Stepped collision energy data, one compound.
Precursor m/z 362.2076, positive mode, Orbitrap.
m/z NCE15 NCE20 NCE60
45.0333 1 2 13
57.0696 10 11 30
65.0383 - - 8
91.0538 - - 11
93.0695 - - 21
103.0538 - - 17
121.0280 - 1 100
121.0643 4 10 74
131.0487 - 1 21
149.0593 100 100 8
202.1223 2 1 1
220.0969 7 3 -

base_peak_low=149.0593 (C9H9O2+); base_peak_high=121.0280 (C7H5O2+)
1. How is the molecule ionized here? [M+H]+
2. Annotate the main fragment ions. 149.0593 C9H9O2+; 131.0487 C9H7O+; 121.0643 C8H9O+; 121.0280 C7H5O2+; 103.0538 C8H7+; 93.0695 C7H9+; 91.0538 C7H7+; 57.0696 C4H9+
3. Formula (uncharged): C19H27N3O4
4. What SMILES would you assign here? CCOc1ccccc1C(=O)N(C)Cc1nc(C(C)OCC(C)C)no1
